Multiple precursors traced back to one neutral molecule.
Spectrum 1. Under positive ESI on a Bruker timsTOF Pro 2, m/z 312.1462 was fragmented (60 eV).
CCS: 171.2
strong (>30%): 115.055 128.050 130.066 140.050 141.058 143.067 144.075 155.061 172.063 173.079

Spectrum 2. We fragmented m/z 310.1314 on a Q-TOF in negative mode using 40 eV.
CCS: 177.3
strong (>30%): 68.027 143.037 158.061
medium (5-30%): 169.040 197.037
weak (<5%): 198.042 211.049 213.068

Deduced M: 311.1389 from 312.1462 as [M+H]+; 311.1387 from 310.1314 as [M-H]-.
FORMULA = C16H17N5O2
FRAGMENTS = from the [M-H]- precursor, 213.068 C12H9N2O2-, 197.037 C11H5N2O2-, 169.040 C10H5N2O-, 158.061 C10H8NO-, 68.027 C2H2N3-
SMILES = COc1cc(CNC(=O)C(C)n2cncn2)c2ccccc2n1
NAME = N-[(2-methoxyquinolin-4-yl)methyl]-2-(1H-1,2,4-triazol-1-yl)propanamide
